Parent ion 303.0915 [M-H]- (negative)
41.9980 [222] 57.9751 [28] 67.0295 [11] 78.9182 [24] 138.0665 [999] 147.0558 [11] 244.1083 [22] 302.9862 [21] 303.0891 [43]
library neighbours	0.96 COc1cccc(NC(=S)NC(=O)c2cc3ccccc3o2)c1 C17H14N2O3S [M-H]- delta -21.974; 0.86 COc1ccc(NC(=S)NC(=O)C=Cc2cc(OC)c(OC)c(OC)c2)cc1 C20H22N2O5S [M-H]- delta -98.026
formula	C14H16N4O2S
precursor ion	C14H15N4O2S-
fragments	138.0665 C6H8N3O-; 41.9980 CNO-
smiles	c1(NC(=S)NC(=O)c2cnn(CC)c2)cccc(OC)c1
instrument	Orbitrap ID-X
collision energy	NCE 15/20/60 merged
